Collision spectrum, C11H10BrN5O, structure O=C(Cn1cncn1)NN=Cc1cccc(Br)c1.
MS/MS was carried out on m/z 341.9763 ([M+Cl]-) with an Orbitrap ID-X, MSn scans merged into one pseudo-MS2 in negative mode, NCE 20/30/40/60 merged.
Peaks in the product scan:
intense [30-100%]: 68.025 [C2H2N3-] / 78.919 [Br-] / 111.025 / 305.999 [C11H9BrN5O-]. moderate [5-30%]: 41.003 [C2HO-] / 41.998 [CNO-] / 91.019 / 108.020 [C4H2N3O-] / 125.047 [C4H5N4O-]. faint [0-5%]: 63.024 / 107.036 [C4H3N4-] / 117.046 [C7H5N2-] / 168.966 / 196.972 [C7H6BrN2-] / 277.993.
